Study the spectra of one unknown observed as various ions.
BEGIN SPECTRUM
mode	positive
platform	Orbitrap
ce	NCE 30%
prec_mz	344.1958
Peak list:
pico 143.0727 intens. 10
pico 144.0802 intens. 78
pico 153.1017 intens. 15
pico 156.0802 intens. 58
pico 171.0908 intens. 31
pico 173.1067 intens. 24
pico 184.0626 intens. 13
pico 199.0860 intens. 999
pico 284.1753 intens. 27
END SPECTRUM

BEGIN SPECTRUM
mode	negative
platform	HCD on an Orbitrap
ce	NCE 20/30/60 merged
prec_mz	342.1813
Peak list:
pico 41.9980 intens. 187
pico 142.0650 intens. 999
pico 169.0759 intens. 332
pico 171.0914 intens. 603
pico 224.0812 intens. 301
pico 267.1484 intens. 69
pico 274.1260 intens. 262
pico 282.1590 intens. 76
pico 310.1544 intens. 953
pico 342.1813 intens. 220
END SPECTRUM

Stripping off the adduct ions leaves 343.1885 from 344.1958 as [M+H]+; 343.1886 from 342.1813 as [M-H]-.
1. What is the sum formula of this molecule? C19H25N3O3
2. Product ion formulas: from the [M-H]- precursor, 310.1544 C18H20N3O2-, 224.0812 C13H10N3O-, 171.0914 C11H11N2-, 169.0759 C11H9N2-, 142.0650 C10H8N-
3. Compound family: Organic acids and derivatives / Carboxylic acids and derivatives
4. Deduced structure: COC(=O)C(CC(C)C)NC(=O)N1CCc2c([nH]c3ccccc23)C1
